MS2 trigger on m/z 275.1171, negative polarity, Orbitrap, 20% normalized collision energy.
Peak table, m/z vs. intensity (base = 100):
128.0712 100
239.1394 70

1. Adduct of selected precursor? [M+Cl]-
2. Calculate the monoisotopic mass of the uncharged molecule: 240.1474
3. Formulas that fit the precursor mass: C12H20N2O3 (+1.3 ppm), C10H22F2N2S (+2.2 ppm), C9H21FN2O4 (-3.5 ppm), C7H21ClN6O (+4.8 ppm)
4. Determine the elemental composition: C12H20N2O3
5. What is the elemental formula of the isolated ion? C12H20ClN2O3-
6. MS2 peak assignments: 239.1394 C12H19N2O3-; 128.0712 C6H10NO2-
7. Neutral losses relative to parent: ClH (hydrogen chloride) to 239.1394
8. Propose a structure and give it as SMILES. O=C(O)C1CCCN(C(=O)NC2CCCC2)C1
